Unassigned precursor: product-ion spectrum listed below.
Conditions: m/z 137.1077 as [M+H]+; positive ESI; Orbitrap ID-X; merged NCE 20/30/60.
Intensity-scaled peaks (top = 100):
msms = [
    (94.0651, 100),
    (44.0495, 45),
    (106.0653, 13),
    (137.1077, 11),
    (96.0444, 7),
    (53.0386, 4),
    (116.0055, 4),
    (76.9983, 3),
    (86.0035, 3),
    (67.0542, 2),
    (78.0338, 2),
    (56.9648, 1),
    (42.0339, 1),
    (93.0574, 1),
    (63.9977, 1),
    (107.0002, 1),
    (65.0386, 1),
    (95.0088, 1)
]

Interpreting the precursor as [M+H]+ gives M = 137.1077 - 1.0073, i.e. 136.1004 Da.
Note: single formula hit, C8H12N2, err +2.8 ppm, RDBE 4 (window 5 ppm).
Main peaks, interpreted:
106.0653 C7H8N+, loss of methylamine (CH5N)
94.0651 C6H8N+, loss of C2H5N
44.0495 C2H6N+, loss of C6H7N
Fragment-to-structure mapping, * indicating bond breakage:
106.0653 *CCc1ccccn1
94.0651 *Cc1ccccn1
Predicted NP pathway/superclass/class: Alkaloids / Nicotinic acid alkaloids
Compound: betahistine. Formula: C8H12N2. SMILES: c1cccc(CCNC)n1.
